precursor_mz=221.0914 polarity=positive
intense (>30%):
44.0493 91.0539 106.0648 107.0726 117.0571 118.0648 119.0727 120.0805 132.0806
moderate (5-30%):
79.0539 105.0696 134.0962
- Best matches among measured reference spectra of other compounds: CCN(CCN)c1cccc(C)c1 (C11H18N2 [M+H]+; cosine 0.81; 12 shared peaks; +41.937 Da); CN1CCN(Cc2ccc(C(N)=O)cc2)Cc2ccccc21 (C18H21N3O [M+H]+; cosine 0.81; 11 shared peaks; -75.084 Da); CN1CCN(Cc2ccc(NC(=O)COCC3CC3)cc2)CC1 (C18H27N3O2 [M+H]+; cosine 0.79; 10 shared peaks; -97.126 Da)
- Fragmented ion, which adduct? [M+H]+
- Possible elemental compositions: C6H13ClN6O (+0.8 ppm), C9H14F2N2S (-2.1 ppm), C6H12F4N2O2 (+2.9 ppm), C11H12N2O3 (-3.0 ppm), C11H15ClF2 (+4.9 ppm)
- Proposed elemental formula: C11H12N2O3
- Peak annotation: 119.0727 C8H9N+, 118.0648 C8H8N+, 117.0571 C8H7N+, 106.0648 C7H8N+, 91.0539 C7H7+
- Any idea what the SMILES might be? c1(N2CCNC2=O)ccc(C(=O)O)cc1C
- MS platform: Orbitrap ID-X
- Collision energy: NCE 60
